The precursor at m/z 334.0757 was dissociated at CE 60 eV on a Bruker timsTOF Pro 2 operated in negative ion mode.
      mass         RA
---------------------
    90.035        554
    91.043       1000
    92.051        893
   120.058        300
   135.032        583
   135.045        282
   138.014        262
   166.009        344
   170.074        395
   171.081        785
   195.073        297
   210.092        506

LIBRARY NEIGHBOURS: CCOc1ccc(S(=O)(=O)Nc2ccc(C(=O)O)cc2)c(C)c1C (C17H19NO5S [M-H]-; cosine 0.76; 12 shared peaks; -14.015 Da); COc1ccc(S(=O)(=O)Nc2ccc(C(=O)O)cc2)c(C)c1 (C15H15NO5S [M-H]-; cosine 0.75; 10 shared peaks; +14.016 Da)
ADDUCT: [M-H]-
FORMULA: C16H17NO5S
FRAGMENTS: 166.009 C8H6O2S-, 135.032 C7H5NO2-, 92.051 C6H6N-, 91.043 C6H5N-, 90.035 C6H4N-
SMILES: COc1cc(C)c(S(=O)(=O)Nc2ccc(C(=O)O)cc2)c(C)c1
